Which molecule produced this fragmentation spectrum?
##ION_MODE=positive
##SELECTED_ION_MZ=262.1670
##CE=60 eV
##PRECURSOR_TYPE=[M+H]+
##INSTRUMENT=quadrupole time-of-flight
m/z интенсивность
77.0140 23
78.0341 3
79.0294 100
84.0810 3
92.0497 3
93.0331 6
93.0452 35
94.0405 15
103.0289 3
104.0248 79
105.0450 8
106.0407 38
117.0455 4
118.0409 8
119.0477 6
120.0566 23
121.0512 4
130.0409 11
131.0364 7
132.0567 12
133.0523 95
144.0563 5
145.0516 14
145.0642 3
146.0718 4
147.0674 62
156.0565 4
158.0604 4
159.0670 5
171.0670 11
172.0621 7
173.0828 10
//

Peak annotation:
147.0674 C7H7N4+, 133.0523 C6H5N4+, 106.0407 C5H4N3+, 104.0248 C5H2N3+, 79.0294 C4H3N2+
Write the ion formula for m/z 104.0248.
C5H2N3+
Neutral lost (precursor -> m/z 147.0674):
C6H13NO
Which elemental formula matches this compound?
C13H19N5O
Q: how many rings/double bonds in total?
7
Identify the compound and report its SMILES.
COCCN1CCCN(c2nccnc2C#N)CC1
